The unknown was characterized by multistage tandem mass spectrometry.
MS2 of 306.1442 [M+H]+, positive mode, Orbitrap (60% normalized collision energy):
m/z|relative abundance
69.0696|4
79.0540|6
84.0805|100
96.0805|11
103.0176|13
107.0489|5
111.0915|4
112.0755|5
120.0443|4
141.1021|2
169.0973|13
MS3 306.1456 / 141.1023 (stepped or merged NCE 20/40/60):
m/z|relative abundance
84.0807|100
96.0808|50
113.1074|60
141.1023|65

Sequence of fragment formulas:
C15H20N3O4+, minus C8H7NO3 gives C7H13N2O+
- Composition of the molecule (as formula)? C15H19N3O4
- Translate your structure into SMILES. CC1CCNC(=O)C1NC(=O)COc1ccc(C(N)=O)cc1
